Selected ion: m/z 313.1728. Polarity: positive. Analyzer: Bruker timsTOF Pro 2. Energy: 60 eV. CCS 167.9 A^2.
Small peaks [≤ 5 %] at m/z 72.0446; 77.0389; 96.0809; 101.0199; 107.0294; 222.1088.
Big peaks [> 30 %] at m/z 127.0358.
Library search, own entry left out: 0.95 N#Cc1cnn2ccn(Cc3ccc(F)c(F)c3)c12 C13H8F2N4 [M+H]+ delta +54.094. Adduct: [M+H]+. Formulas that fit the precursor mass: C16H22F2N2O2 (+1.9 ppm), C10H24N4O7 (+3.3 ppm), C15H27ClF2O2 (-4.0 ppm), C13H29ClN2O2S (+5.4 ppm), C10H25ClN6O3 (-6.9 ppm); 27 CHNOPSFCl formulas within 10 ppm. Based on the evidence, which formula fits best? C16H22F2N2O2. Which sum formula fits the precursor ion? C16H23F2N2O2+. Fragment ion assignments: 127.0358 C7H5F2+; 107.0294 C7H4F+. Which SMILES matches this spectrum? CN(C)C(=O)CC1(O)CCCN(Cc2cc(F)ccc2F)C1.
